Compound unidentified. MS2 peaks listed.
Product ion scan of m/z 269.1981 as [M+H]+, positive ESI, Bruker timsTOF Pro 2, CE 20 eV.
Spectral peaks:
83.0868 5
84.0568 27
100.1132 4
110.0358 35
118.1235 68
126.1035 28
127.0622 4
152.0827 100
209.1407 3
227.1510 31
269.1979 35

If [M+H]+ is correct, the neutral compound is 269.1981 - 1.0073 = 268.1908 Da.
Even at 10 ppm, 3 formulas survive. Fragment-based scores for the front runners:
C10H25FN4O3 -0.9 ppm, 24%
C13H24N4O2 +3.3 ppm, 100%
C8H25ClN8 +6.5 ppm, 79%
A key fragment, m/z 127.0622, matches C4H7N4O+ derived from C13H24N4O2 and has no counterpart in C8H25ClN8.
Formula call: C13H24N4O2 | +3.3 ppm | RDBE 4
Fragments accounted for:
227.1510 C10H19N4O2+, loss of propene (C3H6)
152.0827 C7H10N3O+, loss of C6H15NO
126.1035 C6H12N3+, loss of C7H13NO2
118.1235 C6H16NO+, loss of C7H9N3O
110.0358 C4H4N3O+, loss of C9H21NO
With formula C13H24N4O2, the structure that explains the spectrum is CC(C)CC(CO)NC(=O)Nc1ccnn1C(C)C.
